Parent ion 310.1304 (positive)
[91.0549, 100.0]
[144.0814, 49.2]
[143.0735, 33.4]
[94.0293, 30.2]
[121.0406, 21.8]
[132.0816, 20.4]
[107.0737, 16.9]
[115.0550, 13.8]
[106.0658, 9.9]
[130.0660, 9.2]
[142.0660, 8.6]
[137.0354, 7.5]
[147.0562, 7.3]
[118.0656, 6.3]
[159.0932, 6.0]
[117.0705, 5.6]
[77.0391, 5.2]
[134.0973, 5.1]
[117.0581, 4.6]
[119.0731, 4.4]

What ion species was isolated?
[M+H]+
Exact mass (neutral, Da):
309.1226
Molecular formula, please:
C16H15N5O2
For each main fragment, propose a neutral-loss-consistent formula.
137.0354 C6H5N2O2+, 121.0406 C6H5N2O+, 94.0293 C5H4NO+, 91.0549 C7H7+, 77.0391 C6H5+
Which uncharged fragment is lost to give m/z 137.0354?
C10H11N3
Give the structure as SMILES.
Cc1cccc(-n2nnc(C(=O)Nc3ncccc3O)c2C)c1
Instrument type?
Bruker timsTOF Pro 2
Collision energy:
60 eV
CCS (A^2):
177.5
